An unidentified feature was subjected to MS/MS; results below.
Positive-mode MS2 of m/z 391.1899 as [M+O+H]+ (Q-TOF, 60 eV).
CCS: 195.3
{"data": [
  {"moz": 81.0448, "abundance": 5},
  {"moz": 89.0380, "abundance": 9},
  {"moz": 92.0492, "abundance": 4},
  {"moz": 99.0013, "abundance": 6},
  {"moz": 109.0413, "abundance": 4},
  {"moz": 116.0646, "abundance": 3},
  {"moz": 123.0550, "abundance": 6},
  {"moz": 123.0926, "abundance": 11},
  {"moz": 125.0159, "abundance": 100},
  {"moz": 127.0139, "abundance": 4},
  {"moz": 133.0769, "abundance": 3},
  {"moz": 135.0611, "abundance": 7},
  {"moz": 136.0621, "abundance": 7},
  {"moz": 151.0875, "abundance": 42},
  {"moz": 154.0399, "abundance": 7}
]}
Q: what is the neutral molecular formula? C20H27ClN4O
Proposed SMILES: Cc1n[nH]c(C(C)C)c1C(=O)N1CCCN(Cc2ccc(Cl)cc2)CC1
What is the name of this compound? 1-[(4-chlorophenyl)methyl]-4-[3-methyl-5-(propan-2-yl)-1H-pyrazole-4-carbonyl]-1,4-diazepane
